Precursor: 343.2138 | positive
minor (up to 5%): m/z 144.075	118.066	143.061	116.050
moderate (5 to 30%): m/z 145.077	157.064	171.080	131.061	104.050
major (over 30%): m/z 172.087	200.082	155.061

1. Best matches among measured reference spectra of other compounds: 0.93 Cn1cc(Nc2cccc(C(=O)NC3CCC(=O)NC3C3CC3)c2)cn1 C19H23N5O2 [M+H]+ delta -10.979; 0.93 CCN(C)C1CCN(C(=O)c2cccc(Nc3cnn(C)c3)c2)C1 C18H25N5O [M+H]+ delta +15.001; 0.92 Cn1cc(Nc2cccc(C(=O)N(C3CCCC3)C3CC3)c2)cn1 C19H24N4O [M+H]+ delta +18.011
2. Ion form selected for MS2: [M+H]+
3. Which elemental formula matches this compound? C19H26N4O2
4. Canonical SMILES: CCOCC1CCCN(C(=O)c2cccc(Nc3cnn(C)c3)c2)C1
5. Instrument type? Bruker timsTOF Pro 2
6. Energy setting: 40 eV
7. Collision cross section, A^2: 184.9
